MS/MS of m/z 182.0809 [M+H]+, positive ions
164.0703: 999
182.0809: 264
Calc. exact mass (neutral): 181.0739
Possible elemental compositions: C7H13F2NS (-0.3 ppm), C9H11NO3 (-1.5 ppm), C4H12ClN5O (+3.2 ppm)
Candidate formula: C9H11NO3
Peak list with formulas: 164.0703 C9H10NO2+
Report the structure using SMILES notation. n1(C)c(C)cc(C)c(C(=O)O)c1=O
Instrument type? Orbitrap ID-X
Collision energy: NCE 20%
